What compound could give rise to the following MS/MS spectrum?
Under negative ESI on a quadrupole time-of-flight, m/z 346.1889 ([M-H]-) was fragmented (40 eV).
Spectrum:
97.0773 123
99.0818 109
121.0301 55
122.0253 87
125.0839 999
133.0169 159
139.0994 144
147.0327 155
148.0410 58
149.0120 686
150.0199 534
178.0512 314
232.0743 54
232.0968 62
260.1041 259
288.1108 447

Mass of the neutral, [M-H]- basis: 346.1889 + 1.0073 = 347.1962 Da
10 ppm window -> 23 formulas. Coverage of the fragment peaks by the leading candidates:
C17H25N5O3 +1.3 ppm, 100%
C12H28F3N5OS -1.4 ppm, 82%
C15H27F2N5S +1.9 ppm, 88%
C12H26ClN9O +3.7 ppm, 100%
C11H26N9O2P +4.2 ppm, 83%
Rather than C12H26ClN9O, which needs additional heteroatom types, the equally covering C17H25N5O3 is selected (+1.3 ppm, RDBE 8).
Peak-by-peak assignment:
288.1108 C13H14N5O3-, loss of C4H10
178.0512 C9H8NO3-, loss of C8H16N4
148.0410 C8H6NO2-, loss of C9H18N4O
147.0327 C6H3N4O-, loss of C11H21NO2
139.0994 C6H11N4-, loss of C11H13NO3
125.0839 C5H9N4-, loss of C12H15NO3
Best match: 2-(5-tert-butyl-1H-1,2,3,4-tetrazol-1-yl)-N-(3,4-diethoxyphenyl)acetamide (C17H25N5O3), SMILES CCOc1ccc(NC(=O)Cn2nnnc2C(C)(C)C)cc1OCC
